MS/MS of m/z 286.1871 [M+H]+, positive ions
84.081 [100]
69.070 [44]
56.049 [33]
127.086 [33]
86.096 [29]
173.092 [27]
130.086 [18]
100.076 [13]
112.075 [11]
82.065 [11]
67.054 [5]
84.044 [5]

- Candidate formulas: C10H25F2N5S (-0.2 ppm), C12H23N5O3 (-0.9 ppm), C7H24ClN9O (+2.1 ppm), C9H24FN5O4 (-4.9 ppm)
- Which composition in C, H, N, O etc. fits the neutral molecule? C12H23N5O3
- What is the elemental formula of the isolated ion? C12H24N5O3+
- Functional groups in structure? carboxylic acid; primary amine; urea
- Predicted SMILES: CC1(CCCNC(=O)NCCCCC(N)C(=O)O)N=N1
- What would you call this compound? DiZPK
- Instrument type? Orbitrap ID-X, MSn scans merged into one pseudo-MS2
- Which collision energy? merged NCE 20/30/40/60
